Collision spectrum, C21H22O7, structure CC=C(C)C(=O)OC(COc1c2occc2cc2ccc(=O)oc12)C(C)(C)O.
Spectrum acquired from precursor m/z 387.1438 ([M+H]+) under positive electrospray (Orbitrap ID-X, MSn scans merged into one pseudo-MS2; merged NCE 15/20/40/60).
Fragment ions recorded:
- s >30%: 269.081 203.034 201.019 173.024 83.049 55.054
- m 5-30%: 369.133 287.092 241.086 227.071 199.076 199.039 167.107 157.029 147.044 145.029 129.034 91.054 89.039 67.054
